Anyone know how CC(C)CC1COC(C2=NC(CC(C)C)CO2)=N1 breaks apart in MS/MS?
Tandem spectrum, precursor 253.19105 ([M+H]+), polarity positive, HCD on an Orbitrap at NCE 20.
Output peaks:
253.19089  100.0 [C14H25N2O2+], 153.10204  16.3 [C8H13N2O+], 83.08531  14.3 [C6H11+]
55.05409  5.7 [C4H7+], 225.19615  4.3 [C13H25N2O+]
